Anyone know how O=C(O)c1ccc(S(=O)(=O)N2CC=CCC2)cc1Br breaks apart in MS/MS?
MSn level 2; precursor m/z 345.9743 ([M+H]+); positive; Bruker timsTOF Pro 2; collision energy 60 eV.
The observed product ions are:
142.950 100
92.026 29
198.940 16
226.948 5
47.051 3
94.982 3
236.966 3
Ion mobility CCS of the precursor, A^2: 166.6
